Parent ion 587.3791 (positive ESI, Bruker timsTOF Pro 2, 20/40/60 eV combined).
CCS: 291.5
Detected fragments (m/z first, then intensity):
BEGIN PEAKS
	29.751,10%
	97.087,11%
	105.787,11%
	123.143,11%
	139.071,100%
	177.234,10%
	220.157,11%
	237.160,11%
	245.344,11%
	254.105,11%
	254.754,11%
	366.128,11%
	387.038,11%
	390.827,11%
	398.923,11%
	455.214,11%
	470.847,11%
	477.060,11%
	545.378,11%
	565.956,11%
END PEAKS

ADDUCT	[2M+H]+
FORMULA	C14H23N5O2
FRAGMENTS	220.157 C11H18N5+; 97.087 C6H11N+
GROUPS	urea
SMILES	C1(NC(=O)NCc2n[nH]c(=O)n2C2CC2)CCC(C)CC1
